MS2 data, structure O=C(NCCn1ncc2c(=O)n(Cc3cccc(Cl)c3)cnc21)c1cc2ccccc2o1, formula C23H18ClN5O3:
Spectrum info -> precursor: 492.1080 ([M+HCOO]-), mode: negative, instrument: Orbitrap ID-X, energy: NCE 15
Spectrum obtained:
- 44.998 | 100
- 259.038 | 33
- 446.102 | 40 [C23H17ClN5O3-]
